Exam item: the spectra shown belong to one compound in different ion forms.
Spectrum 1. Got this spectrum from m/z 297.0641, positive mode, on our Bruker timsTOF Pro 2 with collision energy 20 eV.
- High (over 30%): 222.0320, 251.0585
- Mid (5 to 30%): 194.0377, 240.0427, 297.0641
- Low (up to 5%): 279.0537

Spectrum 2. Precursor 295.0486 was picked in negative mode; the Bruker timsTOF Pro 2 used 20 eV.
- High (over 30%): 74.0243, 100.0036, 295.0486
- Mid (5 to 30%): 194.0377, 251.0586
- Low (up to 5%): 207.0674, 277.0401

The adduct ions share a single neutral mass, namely 296.0568 from 297.0641 as [M+H]+; 296.0559 from 295.0486 as [M-H]-.
FORMULA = C13H13ClN2O4
FRAGMENTS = from the [M+H]+ precursor, 279.0537 C13H12ClN2O3+; 251.0585 C12H12ClN2O2+; 222.0320 C11H9ClNO2+; 194.0377 C10H9ClNO+
SMILES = O=C(O)CNC(=O)C1CCN(c2cccc(Cl)c2)C1=O
NAME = 2-{[1-(3-chlorophenyl)-2-oxopyrrolidin-3-yl]formamido}acetic acid
